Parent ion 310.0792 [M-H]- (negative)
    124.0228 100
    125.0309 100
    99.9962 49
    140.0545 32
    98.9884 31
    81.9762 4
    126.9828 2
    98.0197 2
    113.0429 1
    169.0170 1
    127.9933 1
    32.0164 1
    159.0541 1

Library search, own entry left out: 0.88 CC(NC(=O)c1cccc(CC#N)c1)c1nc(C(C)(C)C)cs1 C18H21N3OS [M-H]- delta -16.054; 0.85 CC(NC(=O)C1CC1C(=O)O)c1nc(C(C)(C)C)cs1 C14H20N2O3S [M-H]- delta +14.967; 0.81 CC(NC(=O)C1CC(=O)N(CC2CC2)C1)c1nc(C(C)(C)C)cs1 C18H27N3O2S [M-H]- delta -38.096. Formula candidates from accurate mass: C14H18ClN3OS (+1.8 ppm), C12H17N5OS2 (-3.1 ppm), C7H15ClFN9S (+6.8 ppm); 54 CHNOPSFCl formulas within 10 ppm. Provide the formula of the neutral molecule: C14H18ClN3OS. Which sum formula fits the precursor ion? C14H17ClN3OS-. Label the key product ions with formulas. 140.0545 C7H10NS-, 125.0309 C6H7NS-, 124.0228 C6H6NS-, 99.9962 C4H3ClN-, 98.9884 C4H2ClN-. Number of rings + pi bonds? 7. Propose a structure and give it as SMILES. CC(NC(=O)c1cc(Cl)c[nH]1)c1nc(C(C)(C)C)cs1. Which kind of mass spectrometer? Bruker timsTOF Pro 2. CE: 60 eV. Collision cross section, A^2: 183.2.
